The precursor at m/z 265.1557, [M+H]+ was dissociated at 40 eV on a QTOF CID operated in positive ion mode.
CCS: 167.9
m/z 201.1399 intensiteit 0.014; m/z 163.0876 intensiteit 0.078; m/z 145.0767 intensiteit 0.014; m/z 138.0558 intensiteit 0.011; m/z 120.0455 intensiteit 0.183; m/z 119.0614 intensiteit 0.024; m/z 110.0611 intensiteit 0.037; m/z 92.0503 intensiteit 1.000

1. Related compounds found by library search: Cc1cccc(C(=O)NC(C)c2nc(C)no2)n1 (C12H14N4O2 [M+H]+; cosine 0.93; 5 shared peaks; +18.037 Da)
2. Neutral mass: 264.1474
3. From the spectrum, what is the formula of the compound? C14H20N2O3
4. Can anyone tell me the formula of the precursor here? C14H21N2O3+
5. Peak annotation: 163.0876 C9H11N2O+, 120.0455 C7H6NO+, 110.0611 C6H8NO+, 92.0503 C6H6N+
6. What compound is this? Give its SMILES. Cc1cccc(C(=O)NC(CC(C)(C)C)C(=O)O)n1
